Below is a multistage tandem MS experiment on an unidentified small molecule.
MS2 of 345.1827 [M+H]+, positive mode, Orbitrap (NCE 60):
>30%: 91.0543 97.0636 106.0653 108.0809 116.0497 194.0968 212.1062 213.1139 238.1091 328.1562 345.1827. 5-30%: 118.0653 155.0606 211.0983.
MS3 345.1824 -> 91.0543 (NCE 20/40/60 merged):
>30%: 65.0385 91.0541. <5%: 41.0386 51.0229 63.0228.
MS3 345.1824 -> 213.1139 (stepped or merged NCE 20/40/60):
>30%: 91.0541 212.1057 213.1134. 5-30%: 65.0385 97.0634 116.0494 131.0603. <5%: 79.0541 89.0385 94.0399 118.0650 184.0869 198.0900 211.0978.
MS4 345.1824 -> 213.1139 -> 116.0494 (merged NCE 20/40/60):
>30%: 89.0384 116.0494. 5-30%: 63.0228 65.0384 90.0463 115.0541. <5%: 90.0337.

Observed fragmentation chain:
C20H21N6+ -(C13H14N6)-> C7H7+
From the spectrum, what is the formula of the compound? C20H20N6. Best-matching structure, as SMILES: c1cccc(C)c1Nc1nc(Nc2ccc(C)cc2)nc2c1cnn2C.
